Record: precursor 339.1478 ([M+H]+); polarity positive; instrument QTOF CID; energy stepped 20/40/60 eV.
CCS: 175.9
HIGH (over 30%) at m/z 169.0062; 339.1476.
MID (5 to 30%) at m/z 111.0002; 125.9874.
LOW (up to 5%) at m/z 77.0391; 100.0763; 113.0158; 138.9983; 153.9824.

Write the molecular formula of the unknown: C17H23ClN2O3. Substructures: amide; methoxy; tertiary amine; benzene ring; morpholine; pyrrolidine; aryl chloride. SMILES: COc1cc(Cl)ccc1C(=O)N1CCC(CN2CCOCC2)C1.
